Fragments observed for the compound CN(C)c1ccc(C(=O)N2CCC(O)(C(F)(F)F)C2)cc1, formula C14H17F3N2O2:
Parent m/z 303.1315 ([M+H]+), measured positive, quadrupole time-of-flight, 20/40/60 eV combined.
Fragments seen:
Product m/z;height;label
77.039;0.07;
79.055;0.04;
91.036;0.06;C4H5F2+
91.055;0.04;C7H7+
92.057;0.02;
104.050;0.03;C7H6N+
105.058;0.06;C7H7N+
109.026;0.05;C4H4F3+
120.081;0.10;C8H10N+
134.061;0.07;C8H8NO+
148.076;1.00;C9H10NO+
182.043;0.21;C6H7F3NO2+
303.132;0.89;C14H18F3N2O2+
Collision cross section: 166.0
